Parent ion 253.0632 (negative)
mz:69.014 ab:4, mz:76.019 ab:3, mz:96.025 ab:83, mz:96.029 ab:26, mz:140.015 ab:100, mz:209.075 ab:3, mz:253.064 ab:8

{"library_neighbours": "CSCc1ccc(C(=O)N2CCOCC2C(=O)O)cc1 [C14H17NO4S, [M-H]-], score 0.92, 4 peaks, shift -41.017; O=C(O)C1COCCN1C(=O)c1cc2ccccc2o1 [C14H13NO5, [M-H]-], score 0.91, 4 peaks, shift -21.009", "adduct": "[M-H]-", "candidate_formulas": "C11H11FN2O4 (+0.8 ppm), C11H17ClF2S (-1.1 ppm), C14H10N2O3 (+5.3 ppm), C14H10F4 (-5.5 ppm), C10H16ClFO4 (-6.4 ppm); 25 CHNOPSFCl formulas within 10 ppm", "formula": "C11H11FN2O4", "precursor_ion": "C11H10FN2O4-", "smiles": "O=C(O)C1COCCN1C(=O)c1cncc(F)c1", "instrument": "Bruker timsTOF Pro 2", "collision_energy": "20/40/60 eV combined", "ccs": "153.1"}
